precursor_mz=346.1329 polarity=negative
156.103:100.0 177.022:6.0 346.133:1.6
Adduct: [M-H]-
Mass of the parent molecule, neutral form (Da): 347.1401
So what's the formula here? C18H22ClN3O2
Q: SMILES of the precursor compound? CCC1(C(=O)O)CCCN(Cc2c[nH]nc2-c2cccc(Cl)c2)C1
Which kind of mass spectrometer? Bruker timsTOF Pro 2
Energy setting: 20 eV
Collision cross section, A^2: 206.8
